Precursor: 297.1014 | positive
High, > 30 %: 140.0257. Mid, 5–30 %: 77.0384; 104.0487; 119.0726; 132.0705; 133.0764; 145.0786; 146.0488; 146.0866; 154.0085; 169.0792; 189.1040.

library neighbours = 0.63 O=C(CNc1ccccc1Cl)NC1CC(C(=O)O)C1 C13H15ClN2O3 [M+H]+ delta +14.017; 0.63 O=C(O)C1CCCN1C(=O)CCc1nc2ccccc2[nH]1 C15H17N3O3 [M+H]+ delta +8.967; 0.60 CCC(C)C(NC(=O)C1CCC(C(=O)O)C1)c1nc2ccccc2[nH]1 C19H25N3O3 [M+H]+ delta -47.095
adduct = [M+H]+
candidate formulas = C7H17ClN8OS (+2.3 ppm), C14H17ClN2O3 (+4.6 ppm), C14H17ClF4 (-4.6 ppm); 43 CHNOPSFCl formulas within 10 ppm
formula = C14H17ClN2O3
precursor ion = C14H18ClN2O3+
smiles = CCOC(=O)CNc1cc(N2CCCC2=O)ccc1Cl
name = ethyl 2-{[2-chloro-5-(2-oxopyrrolidin-1-yl)phenyl]amino}acetate
instrument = Bruker timsTOF Pro 2
collision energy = 60 eV
